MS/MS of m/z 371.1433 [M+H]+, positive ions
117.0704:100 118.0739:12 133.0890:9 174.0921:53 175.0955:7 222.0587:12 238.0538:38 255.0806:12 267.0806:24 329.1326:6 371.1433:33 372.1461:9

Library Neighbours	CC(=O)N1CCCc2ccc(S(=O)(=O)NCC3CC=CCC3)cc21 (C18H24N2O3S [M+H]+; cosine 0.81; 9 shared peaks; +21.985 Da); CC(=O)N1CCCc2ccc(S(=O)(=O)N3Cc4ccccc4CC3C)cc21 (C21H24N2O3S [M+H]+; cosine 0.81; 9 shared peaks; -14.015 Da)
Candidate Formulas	C20H22N2O3S (+2.5 ppm), C20H25ClF2S (+7.2 ppm), C16H18N8OS (+9.7 ppm); 102 CHNOPSFCl formulas within 10 ppm
Formula	C20H22N2O3S
Name	1-acetyl-N-({bicyclo[4.2.0]octa-1,3,5-trien-7-yl}methyl)-1,2,3,4-tetrahydroquinoline-7-sulfonamide
Smiles	N1(C(C)=O)CCCc2ccc(S(=O)(=O)NCC3Cc4ccccc43)cc21
Instrument	Bruker timsTOF Pro 2
Collision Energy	20 eV
Ccs	188.7
